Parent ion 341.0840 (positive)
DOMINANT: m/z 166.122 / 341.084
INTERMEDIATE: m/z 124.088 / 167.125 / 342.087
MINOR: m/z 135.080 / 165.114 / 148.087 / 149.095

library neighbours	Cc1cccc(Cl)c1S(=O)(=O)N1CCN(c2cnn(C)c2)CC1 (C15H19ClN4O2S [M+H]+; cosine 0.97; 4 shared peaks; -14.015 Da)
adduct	[M+H]+
formula	C14H17ClN4O2S
fragments	124.088 C6H10N3+
groups	sulfonamide; benzene ring; piperazine; pyrazole; aryl chloride
name	1-(4-chlorobenzenesulfonyl)-4-(1-methyl-1H-pyrazol-4-yl)piperazine
smiles	Cn1cc(N2CCN(S(=O)(=O)c3ccc(Cl)cc3)CC2)cn1
instrument	Bruker timsTOF Pro 2
collision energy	20 eV
ccs	177.6
